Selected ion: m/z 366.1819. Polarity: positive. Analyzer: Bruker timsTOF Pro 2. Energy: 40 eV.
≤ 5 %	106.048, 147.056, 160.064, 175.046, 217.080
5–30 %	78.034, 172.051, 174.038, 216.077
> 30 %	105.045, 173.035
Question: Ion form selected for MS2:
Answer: [M+H]+
Question: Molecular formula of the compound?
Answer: C21H23N3O3
Question: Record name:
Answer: N-[2-(4-tert-butylphenoxy)ethyl]-4-oxo-4H-pyrido[1,2-a]pyrimidine-3-carboxamide
Question: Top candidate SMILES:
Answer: CC(C)(C)c1ccc(OCCNC(=O)c2cnc3ccccn3c2=O)cc1
